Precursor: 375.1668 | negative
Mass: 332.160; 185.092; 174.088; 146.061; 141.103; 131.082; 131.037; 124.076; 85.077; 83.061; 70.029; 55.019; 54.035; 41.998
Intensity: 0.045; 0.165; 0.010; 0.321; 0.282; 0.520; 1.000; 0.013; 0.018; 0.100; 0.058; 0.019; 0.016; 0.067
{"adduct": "[M-H]-", "formula": "C18H24N4O5", "fragments": "185.092 C8H13N2O3-, 146.061 C9H8NO-, 141.103 C7H13N2O-, 131.082 C5H11N2O2-, 83.061 C4H7N2-", "diagnostic_ions": "41.998 = cyanate", "class": "Organic acids and derivatives > Carboxylic acids and derivatives > Amino acids, peptides, and analogues", "smiles": "C(CCC(NC(=O)CCn1ccc2cccc(OC)c21)C(=O)O)NC(N)=O", "instrument": "Orbitrap ID-X, MSn scans merged into one pseudo-MS2", "collision_energy": "stepped or merged NCE 20/30/40/60"}
